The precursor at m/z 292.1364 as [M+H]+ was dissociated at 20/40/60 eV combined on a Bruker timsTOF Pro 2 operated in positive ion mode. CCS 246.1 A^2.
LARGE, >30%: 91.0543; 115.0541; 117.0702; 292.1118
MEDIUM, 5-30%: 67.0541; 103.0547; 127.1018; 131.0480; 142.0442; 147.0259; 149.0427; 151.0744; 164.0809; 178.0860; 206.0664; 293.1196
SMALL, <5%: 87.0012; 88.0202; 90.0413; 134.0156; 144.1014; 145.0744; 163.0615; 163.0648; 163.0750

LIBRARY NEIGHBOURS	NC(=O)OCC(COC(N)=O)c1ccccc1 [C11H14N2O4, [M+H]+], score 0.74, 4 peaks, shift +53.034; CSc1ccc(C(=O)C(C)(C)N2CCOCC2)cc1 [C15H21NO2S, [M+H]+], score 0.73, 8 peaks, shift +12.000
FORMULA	C16H21NO2S
FRAGMENTS	163.0648 C6H13NO2S+; 149.0427 C9H9S+; 147.0259 C9H7S+; 117.0702 C9H9+; 115.0541 C9H7+; 103.0547 C8H7+; 91.0543 C7H7+; 67.0541 C5H7+
DIAGNOSTIC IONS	91.0543 = benzyl/tropylium
RDBE	7
GROUPS	amide, benzene ring
SMILES	C1(NC(=O)CS(=O)CC=Cc2ccccc2)CCCC1
